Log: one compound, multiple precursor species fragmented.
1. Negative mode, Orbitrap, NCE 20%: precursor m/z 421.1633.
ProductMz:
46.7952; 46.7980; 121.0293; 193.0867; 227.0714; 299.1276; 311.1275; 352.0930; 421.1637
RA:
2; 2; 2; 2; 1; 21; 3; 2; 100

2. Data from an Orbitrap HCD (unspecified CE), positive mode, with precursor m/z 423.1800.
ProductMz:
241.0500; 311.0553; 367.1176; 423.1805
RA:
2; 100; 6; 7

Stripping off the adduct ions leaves 422.1706 from 421.1633 as [M-H]-, 422.1727 from 423.1800 as [M+H]+.
Molecular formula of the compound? C25H26O6. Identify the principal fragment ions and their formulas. from the [M-H]- precursor, 299.1276 C18H19O4-. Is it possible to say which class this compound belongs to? Flavones. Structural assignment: CC(C)=CCc1c(-c2ccc(O)cc2O)oc2c(CC=C(C)C)c(O)cc(O)c2c1=O. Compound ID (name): Mulberrin. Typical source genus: Morus.
